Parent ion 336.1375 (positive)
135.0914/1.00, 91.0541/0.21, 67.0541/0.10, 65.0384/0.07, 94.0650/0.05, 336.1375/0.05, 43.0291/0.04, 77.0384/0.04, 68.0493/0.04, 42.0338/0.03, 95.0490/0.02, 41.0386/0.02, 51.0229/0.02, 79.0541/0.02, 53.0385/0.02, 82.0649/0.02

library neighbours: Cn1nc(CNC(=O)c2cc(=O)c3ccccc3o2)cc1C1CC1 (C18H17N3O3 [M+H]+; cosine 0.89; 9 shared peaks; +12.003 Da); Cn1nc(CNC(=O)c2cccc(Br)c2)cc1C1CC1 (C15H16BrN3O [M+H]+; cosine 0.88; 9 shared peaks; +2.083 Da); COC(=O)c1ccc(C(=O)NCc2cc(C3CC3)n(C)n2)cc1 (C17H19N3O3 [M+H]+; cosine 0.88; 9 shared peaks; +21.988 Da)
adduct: [M+H]+
formula: C16H21N3O3S
fragments: 135.0914 C8H11N2+, 91.0541 C7H7+, 67.0541 C5H7+
smiles: CCOc1ccccc1S(=O)(=O)NCc1cc(C2CC2)n(C)n1
instrument: Orbitrap ID-X, MSn scans merged into one pseudo-MS2
collision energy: stepped or merged NCE 20/30/40/60
